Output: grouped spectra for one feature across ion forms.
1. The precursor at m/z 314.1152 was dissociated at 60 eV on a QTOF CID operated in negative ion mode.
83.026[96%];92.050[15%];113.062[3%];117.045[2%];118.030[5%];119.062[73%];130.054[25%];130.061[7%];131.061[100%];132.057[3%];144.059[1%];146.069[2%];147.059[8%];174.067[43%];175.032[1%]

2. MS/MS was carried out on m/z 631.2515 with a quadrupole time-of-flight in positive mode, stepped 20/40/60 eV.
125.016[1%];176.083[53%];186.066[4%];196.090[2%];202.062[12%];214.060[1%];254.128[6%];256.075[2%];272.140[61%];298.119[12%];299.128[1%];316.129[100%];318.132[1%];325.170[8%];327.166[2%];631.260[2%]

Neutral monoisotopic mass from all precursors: 315.1225 from 314.1152 as [M-H]-; 315.1221 from 631.2515 as [2M+H]+.
Molecular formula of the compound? C16H17N3O4
Peak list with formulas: from the [M-H]- precursor, 174.067 C9H8N3O-, 131.061 C8H7N2-, 130.054 C8H6N2-, 92.050 C6H6N-, 83.026 C3H3N2O-
Output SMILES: CC1(C)CC1(C(=O)O)C(=O)Nc1cccc(-n2cc[nH]c2=O)c1
